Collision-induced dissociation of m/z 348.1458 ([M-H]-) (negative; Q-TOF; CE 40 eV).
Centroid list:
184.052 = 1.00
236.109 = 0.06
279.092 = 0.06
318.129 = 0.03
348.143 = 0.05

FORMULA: C19H19N5O2
FRAGMENTS: 184.052 C10H6N3O-
RDBE: 13
GROUPS: amide; benzene ring; pyridine; morpholine; pyrazole
NAME: 4-(morpholin-4-yl)-N-[4-(1H-pyrazol-3-yl)phenyl]pyridine-2-carboxamide
SMILES: O=C(Nc1ccc(-c2cc[nH]n2)cc1)c1cc(N2CCOCC2)ccn1
